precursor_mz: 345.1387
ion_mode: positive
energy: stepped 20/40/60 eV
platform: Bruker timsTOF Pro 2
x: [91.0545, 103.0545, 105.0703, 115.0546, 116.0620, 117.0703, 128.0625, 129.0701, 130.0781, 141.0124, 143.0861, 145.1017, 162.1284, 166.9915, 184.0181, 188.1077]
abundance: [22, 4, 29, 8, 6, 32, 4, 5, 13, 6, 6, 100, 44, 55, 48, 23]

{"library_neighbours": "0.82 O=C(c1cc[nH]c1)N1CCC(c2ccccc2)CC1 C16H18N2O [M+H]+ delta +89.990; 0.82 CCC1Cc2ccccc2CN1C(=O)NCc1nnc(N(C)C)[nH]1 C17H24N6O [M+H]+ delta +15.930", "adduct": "[M+H]+", "neutral_mass": "344.1307", "formula": "C17H20N4O2S", "smiles": "CCC1Cc2ccccc2CN1C(=O)NCc1nc(C(N)=O)cs1"}
